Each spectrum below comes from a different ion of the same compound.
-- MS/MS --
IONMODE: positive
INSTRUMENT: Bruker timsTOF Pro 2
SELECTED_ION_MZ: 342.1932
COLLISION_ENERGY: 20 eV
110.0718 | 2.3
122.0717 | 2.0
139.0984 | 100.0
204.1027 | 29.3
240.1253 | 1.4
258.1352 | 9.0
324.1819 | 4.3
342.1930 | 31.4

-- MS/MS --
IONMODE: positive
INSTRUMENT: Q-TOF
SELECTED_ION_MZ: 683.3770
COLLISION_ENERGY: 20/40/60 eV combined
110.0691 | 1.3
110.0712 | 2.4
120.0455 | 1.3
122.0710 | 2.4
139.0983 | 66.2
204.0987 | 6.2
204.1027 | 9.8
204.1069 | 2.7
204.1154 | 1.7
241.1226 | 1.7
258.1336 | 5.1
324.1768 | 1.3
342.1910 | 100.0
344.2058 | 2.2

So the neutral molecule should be 341.1859 from 342.1932 as [M+H]+, 341.1849 from 683.3770 as [2M+H]+.
FORMULA: C18H23N5O2
FRAGMENTS: from the [2M+H]+ precursor, 342.1910 C18H24N5O2+; 258.1336 C13H16N5O+; 204.1027 C12H14NO2+; 139.0983 C6H11N4+
SMILES: CC(C)(C)C(=O)Nc1ccccc1C(=O)NCc1nncn1C1CC1
